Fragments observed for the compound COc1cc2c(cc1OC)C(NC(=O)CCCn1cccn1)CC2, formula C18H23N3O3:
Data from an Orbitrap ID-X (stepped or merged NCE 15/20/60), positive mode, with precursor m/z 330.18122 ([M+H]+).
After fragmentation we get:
above 30% of base peak: [177.09080 [C11H13O2+]]
5-30%: [121.06440 [C8H9O+], 146.07227]
below 5%: [117.06949 [C9H9+], 145.06442 [C10H9O+], 147.08002 [C10H11O+], 154.09730 [C7H12N3O+], 162.06725]
